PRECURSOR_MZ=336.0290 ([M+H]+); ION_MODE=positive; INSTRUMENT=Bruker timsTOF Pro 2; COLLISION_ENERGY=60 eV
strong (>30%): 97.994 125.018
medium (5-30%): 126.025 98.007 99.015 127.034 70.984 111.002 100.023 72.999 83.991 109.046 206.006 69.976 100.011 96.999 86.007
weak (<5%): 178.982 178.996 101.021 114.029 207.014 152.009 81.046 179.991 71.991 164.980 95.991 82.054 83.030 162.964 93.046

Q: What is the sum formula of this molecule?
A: C11H11F2N3O3S2
Q: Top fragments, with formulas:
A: 126.025 C5H6N2S+, 111.002 C4H3N2S+, 101.021 C5H3F2+
Q: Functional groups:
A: sulfonamide; benzene ring; thiazole; aryl fluoride
Q: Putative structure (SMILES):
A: O=S(N)(=O)c1cnc(NCCOc2ccc(F)c(F)c2)s1
